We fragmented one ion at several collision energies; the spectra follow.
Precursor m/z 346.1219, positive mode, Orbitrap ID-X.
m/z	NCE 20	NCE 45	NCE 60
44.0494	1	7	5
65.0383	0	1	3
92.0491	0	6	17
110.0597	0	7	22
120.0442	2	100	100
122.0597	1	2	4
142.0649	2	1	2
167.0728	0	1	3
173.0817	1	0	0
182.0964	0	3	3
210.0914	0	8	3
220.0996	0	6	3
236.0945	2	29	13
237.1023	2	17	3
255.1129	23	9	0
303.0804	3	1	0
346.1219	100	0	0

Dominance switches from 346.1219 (C17H20N3O3S+) to 120.0442 (C7H6NO+) across the collision energy range.
Anyone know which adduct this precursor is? [M+H]+
Determine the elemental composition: C17H19N3O3S
Annotation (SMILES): Cc1ccc(C(=O)N2CCc3ccc(S(=O)(=O)N(C)C)cc32)cn1
